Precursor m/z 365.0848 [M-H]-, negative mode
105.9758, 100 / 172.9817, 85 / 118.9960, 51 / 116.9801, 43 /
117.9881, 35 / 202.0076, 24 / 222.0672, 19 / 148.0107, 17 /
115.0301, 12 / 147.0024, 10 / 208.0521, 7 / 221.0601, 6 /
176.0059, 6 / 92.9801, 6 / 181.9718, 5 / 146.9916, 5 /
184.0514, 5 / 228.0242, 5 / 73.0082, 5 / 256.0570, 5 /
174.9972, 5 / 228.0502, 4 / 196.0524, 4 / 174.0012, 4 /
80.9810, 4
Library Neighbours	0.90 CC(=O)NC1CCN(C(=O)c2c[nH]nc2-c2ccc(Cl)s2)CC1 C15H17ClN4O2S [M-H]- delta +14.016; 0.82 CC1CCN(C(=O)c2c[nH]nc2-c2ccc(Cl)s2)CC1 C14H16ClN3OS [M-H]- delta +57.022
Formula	C16H19ClN4O2S
Groups	amide, piperidine, thiophene, pyrazole, aryl chloride
Smiles	CN(C)C(=O)C1CCN(C(=O)c2c[nH]nc2-c2ccc(Cl)s2)CC1
Name	1-[3-(5-chlorothiophen-2-yl)-1H-pyrazole-4-carbonyl]-N,N-dimethylpiperidine-4-carboxamide
Instrument	Bruker timsTOF Pro 2
Collision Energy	60 eV
Ccs	187.5
